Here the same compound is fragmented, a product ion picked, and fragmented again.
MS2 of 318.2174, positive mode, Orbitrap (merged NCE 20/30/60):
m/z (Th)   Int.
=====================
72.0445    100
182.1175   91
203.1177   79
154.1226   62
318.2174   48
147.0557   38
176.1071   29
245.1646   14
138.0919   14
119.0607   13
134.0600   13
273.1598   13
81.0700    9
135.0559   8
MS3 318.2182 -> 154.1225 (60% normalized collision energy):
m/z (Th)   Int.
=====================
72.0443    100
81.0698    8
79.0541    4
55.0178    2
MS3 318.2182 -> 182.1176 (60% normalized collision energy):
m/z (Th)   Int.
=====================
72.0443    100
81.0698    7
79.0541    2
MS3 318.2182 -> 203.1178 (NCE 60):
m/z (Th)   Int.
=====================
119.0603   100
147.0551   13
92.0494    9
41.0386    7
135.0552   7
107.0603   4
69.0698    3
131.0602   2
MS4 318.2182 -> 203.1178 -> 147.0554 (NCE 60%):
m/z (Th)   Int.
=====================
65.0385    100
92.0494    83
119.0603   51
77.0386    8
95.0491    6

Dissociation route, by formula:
C18H28N3O2+ -(C9H12N2O)-> C9H16NO+
C18H28N3O2+ -(C8H12N2)-> C10H16NO2+
C18H28N3O2+ -(C6H13NO)-> C12H15N2O+ -(C4H8)-> C8H7N2O+
Question: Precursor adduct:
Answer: [M+H]+
Question: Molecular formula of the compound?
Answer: C18H27N3O2
Question: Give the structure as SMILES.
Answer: CC(C)c1cncc(NC(=O)C2CCC(C(=O)N(C)C)CC2)c1
